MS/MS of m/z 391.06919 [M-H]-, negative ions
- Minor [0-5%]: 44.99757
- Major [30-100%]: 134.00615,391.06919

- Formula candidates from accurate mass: C20H16N4OS2 (-0.2 ppm), C20H22ClO2PS (-0.5 ppm), C15H21Cl2F3O4 (-1.1 ppm), C13H13FN10S2 (+3.7 ppm); 102 CHNOPSFCl formulas within 5 ppm
- Provide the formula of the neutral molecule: C20H16N4OS2
- Which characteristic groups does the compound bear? amide; thioether; benzene ring; pyrazole; thiazole
- Identify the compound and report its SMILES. Cc1ccccc1-n1nc2c(c1NC(=O)c1nc3ccccc3s1)CSC2
- Instrument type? Orbitrap ID-X
- Which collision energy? 20% (normalized)
